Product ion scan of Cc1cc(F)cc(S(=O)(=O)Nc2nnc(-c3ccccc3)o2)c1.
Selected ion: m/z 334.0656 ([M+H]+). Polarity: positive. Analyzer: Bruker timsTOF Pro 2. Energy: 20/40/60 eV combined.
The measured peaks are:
(83.029 20) (109.045 100) (118.053 14) (161.059 16) (173.007 24)
(334.066 38)
CCS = 176.4
